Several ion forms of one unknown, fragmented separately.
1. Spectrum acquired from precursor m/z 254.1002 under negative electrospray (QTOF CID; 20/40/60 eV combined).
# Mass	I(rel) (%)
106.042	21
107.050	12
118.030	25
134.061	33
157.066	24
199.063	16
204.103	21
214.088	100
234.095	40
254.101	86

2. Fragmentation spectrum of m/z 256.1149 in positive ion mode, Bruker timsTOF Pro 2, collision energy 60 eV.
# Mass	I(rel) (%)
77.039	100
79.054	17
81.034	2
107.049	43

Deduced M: 255.1075 from 254.1002 as [M-H]-, 255.1076 from 256.1149 as [M+H]+.
1. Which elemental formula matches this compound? C13H15F2NO2
2. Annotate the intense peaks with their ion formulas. from the [M+H]+ precursor, 107.049 C7H7O+; 79.054 C6H7+; 77.039 C6H5+
3. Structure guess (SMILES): CC1C(C(=O)N(C)Cc2cccc(O)c2)C1(F)F
4. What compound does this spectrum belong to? rac-(1R,3S)-2,2-difluoro-N-[(3-hydroxyphenyl)methyl]-N,3-dimethylcyclopropane-1-carboxamide
